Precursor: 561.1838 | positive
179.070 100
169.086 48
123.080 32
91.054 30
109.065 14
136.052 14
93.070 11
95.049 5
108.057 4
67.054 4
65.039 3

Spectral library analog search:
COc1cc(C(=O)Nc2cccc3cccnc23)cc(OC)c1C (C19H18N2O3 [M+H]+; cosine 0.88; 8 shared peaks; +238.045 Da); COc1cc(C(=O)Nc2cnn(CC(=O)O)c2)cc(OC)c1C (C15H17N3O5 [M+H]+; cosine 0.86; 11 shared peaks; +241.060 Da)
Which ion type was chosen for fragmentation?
[M+H]+
Formula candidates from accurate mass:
C26H32N4O6S2 (+0.4 ppm), C21H36Cl2F5N2O3P (+0.8 ppm), C16H38FN4O10PS2 (+2.5 ppm), C22H39ClF5O2PS2 (+4.9 ppm); 328 CHNOPSFCl formulas within 5 ppm
What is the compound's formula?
C26H32N4O6S2
What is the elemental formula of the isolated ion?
C26H33N4O6S2+
Rings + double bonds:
13
Structure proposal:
CCNS(=O)(=O)NC(=O)c1csc(CN(CCCc2ccccc2)C(=O)c2cc(OC)c(C)c(OC)c2)n1
MS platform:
Orbitrap ID-X
Energy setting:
NCE 60%
